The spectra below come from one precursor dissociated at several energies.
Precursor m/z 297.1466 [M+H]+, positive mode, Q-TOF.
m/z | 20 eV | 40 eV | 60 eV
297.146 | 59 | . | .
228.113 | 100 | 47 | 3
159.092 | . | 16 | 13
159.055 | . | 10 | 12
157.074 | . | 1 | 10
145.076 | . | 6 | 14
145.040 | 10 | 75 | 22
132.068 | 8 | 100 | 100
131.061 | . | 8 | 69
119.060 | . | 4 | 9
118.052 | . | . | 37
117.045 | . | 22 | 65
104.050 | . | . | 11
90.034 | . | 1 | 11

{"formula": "C15H16N6O", "smiles": "O=C(c1ccc2nccn2c1)N1CCCC1Cn1ccnn1", "name": "1-{[(2S)-1-{imidazo[1,2-a]pyridine-6-carbonyl}pyrrolidin-2-yl]methyl}-1H-1,2,3-triazole"}
